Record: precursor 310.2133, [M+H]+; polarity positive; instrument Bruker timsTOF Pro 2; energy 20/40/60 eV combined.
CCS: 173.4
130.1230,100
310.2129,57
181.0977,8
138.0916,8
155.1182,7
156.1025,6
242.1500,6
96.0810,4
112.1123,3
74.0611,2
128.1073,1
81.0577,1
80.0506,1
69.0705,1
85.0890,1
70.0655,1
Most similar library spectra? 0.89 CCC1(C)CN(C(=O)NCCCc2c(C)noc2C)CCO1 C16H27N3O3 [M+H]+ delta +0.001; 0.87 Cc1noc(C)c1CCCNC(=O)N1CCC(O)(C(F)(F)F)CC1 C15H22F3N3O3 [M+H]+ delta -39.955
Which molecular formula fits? C16H27N3O3
Parent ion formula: C16H28N3O3+
Assign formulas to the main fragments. 181.0977 C9H13N2O2+, 138.0916 C8H12NO+, 130.1230 C7H16NO+
Compound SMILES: CCC1(C)CN(C(=O)NCC(C)c2c(C)noc2C)CCO1
